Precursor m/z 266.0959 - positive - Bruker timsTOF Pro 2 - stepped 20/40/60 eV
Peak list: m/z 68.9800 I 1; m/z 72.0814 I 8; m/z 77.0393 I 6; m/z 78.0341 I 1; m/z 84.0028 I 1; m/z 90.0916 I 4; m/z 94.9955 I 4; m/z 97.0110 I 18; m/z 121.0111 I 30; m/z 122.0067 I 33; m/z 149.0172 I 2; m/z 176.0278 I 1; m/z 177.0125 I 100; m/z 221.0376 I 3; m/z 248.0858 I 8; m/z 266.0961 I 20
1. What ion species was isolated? [M+H]+
2. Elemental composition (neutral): C12H15N3O2S
3. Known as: N-ethyl-N-(2-hydroxyethyl)-3-(thiophen-2-yl)-1H-pyrazole-5-carboxamide
4. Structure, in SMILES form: C(CO)N(CC)C(=O)c1cc(-c2cccs2)n[nH]1
